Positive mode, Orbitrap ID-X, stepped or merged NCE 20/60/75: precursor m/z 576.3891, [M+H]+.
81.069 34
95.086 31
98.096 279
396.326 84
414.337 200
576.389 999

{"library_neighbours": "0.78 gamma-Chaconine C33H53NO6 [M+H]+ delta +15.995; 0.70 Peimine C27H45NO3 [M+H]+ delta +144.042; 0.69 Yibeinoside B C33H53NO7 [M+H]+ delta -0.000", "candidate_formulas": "C33H53NO7 (-0.7 ppm), C27H54N5O6P (+1.1 ppm), C27H57ClF2N3O3P (+4.2 ppm); 62 CHNOPSFCl formulas within 5 ppm", "formula": "C33H53NO7", "fragments": "414.337 C27H44NO2+, 396.326 C27H42NO+, 98.096 C6H12N+", "smiles": "CC1CCC2C(C)C3CCC4C(CC5C4CC(=O)C4CCC(OC6OC(CO)C(O)C(O)C6O)CC45C)C3CN2C1", "name": "6-oxocevan-2-yl hexopyranoside"}
